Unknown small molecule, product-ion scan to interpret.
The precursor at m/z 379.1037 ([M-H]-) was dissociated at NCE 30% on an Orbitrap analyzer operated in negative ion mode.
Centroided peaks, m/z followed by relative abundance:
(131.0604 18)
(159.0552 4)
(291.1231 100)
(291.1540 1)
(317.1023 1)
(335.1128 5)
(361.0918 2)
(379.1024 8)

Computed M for [M-H]-: 379.1037 + 1.0073 = 380.1110
Accurate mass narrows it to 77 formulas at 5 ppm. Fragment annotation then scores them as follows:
C15H20F3N2O4P -0.8 ppm, 98%
C11H20N6O7S -1.2 ppm, 99%
C17H18F2N4O2S -2.3 ppm, 98%
C19H16N4O5 -2.9 ppm, 99%
Tied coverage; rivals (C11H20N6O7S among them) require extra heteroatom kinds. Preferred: C19H16N4O5, -2.9 ppm, RDBE 14.
My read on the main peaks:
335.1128 C18H15N4O3-, loss of carbon dioxide (CO2)
291.1231 C17H15N4O-, loss of C2O4
Assign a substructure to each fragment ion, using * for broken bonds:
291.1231 *Cc1ccc(Nc2nccc(Nc3ccc(O)c(*)c3)n2)cc1
Everything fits O=C(O)Cc1ccc(Nc2nccc(Nc3ccc(O)c(C(=O)O)c3)n2)cc1, a C19H16N4O5 molecule.
